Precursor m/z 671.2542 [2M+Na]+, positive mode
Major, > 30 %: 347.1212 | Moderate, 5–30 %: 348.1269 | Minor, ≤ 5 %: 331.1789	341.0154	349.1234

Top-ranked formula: C15H20N2O6. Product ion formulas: 347.1212 C15H20N2NaO6+. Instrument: Bruker timsTOF Pro 2. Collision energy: stepped 20/40/60 eV. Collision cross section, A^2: 241.4.
